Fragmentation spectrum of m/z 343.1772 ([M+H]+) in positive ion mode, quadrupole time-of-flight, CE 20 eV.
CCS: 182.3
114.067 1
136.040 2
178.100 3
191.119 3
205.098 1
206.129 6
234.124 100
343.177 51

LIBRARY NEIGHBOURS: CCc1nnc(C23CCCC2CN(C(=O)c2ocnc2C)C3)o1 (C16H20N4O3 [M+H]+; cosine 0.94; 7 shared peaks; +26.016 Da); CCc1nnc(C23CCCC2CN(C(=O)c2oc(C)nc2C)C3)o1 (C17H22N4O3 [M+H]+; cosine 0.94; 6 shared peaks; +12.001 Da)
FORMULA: C18H22N4O3
SMILES: CCc1nnc(C23CCCC2CN(C(=O)c2ocnc2C2CC2)C3)o1
